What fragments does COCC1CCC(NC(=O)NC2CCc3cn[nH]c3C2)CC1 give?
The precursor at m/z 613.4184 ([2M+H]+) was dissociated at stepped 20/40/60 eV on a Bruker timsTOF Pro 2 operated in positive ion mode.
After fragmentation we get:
[95.085:141]; [121.077:22]; [127.112:45]; [144.139:408]; [164.082:48]; [307.213:1000].
